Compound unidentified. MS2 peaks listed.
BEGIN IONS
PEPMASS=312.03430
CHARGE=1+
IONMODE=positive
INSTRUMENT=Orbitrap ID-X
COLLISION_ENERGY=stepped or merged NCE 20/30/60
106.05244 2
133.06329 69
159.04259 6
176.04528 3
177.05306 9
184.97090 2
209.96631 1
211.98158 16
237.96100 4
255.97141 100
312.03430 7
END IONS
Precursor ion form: [M+H]+
Elemental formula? C12H14BrN3O2
Structure, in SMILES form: CC(C)(C)OC(=O)Nc1cc2cn[nH]c2cc1Br
